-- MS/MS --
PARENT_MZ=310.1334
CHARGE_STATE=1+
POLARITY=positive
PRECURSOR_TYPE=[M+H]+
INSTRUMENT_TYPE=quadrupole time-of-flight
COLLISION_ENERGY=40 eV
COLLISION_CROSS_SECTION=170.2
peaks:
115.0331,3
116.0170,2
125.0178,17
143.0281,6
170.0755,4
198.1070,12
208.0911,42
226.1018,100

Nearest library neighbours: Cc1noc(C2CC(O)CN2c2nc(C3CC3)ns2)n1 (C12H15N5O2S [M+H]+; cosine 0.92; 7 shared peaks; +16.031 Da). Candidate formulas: C14H25Cl2NO2 (-0.4 ppm), C13H19N5O2S (+0.6 ppm), C8H14F3N9O (-3.9 ppm), C12H24ClN3O2S (-5.3 ppm), C7H19ClF3N7O (-9.9 ppm); 32 CHNOPSFCl formulas within 10 ppm. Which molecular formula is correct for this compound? C13H19N5O2S. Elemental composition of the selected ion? C13H20N5O2S+. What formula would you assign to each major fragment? 226.1018 C10H16N3OS+; 208.0911 C10H14N3S+; 198.1070 C9H16N3S+; 170.0755 C7H12N3S+; 125.0178 C5H5N2S+. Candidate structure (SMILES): Cc1nnc(C2CC(O)CN2c2nc(C(C)(C)C)ns2)o1.
